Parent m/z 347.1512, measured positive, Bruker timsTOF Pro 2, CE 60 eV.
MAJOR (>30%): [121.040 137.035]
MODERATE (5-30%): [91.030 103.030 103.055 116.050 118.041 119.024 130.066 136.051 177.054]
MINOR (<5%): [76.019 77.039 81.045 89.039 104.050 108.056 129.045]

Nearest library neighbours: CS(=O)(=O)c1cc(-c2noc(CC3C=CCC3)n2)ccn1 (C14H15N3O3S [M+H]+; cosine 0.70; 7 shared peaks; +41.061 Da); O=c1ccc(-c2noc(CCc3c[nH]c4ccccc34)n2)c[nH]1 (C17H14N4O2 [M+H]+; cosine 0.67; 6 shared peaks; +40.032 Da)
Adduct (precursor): [M+H]+
What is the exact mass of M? 346.1430
Give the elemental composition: C20H18N4O2
Assign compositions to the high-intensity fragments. 177.054 C8H7N3O2+; 130.066 C9H8N+; 118.041 C6H4N3+
Structural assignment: N#Cc1ccc(CCc2nc(-c3ccc(OCC4CC4)nc3)no2)cc1
